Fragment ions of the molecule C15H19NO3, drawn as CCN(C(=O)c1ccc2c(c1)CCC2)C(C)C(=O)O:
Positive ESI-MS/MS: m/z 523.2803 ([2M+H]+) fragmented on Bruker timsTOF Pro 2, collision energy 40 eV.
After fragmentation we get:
mz = [145.0662,84.0823,70.0630,262.1469,219.1363];
intensity = [100,18,6,6,5];
